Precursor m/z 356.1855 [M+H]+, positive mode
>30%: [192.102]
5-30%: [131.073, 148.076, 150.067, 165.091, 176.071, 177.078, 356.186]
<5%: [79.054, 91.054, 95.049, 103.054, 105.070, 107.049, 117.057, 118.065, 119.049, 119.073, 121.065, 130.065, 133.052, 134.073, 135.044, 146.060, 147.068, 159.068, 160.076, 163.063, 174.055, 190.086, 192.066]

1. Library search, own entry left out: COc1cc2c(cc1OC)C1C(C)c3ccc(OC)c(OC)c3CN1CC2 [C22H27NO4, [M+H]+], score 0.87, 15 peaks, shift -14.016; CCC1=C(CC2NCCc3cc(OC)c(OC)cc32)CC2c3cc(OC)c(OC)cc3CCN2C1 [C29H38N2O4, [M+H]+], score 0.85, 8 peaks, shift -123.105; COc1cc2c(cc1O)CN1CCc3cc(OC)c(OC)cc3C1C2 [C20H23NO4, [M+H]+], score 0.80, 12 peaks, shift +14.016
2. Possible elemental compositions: C21H25NO4 (-0.4 ppm), C13H29N3O6S (+1.5 ppm), C15H31Cl2N3O2 (-3.1 ppm), C16H25F4NO3 (+3.3 ppm), C22H21N5 (-4.1 ppm); 22 CHNOPSFCl formulas within 5 ppm
3. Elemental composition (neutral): C21H25NO4
4. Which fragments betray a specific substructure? 91.054 = benzyl/tropylium
5. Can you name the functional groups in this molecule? methoxy; tertiary amine; benzene ring
6. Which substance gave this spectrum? Rotundine
7. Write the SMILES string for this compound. COc1cc2c(cc1OC)C1Cc3ccc(OC)c(OC)c3CN1CC2
8. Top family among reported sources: Papaveraceae
9. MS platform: Orbitrap ID-X, MSn scans merged into one pseudo-MS2
10. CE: NCE 20/40/45/60 merged
